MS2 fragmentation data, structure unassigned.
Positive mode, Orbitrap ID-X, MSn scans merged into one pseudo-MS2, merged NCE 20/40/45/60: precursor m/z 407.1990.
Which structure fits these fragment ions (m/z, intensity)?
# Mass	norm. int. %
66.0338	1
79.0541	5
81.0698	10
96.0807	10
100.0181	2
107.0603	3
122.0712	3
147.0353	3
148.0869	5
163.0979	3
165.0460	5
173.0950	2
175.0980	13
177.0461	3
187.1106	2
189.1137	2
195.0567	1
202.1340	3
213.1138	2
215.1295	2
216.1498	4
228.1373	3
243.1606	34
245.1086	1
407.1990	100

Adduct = [M+H]+
Formula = C22H23FN6O
Smiles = Cc1cc(N2CCC(Cn3cnc4cc(F)ccc4c3=O)CC2)n2nc(C)cc2n1
